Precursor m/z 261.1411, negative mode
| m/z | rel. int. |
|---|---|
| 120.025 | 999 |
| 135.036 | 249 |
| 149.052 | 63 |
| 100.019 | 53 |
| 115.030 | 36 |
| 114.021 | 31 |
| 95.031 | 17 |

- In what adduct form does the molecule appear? [M-H]-
- State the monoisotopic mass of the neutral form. 262.1481
- Deduce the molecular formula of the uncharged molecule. C15H19FN2O
- Main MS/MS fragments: 149.052 C8H6FN2-, 135.036 C7H4FN2-, 120.025 C7H3FN-, 115.030 C7H3N2-, 100.019 C7H2N-
- Compound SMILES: N#Cc1c(F)cccc1NCC(O)C1CCCCC1
- Instrument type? Bruker timsTOF Pro 2
- Energy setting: 40 eV
- Collision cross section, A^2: 164.4
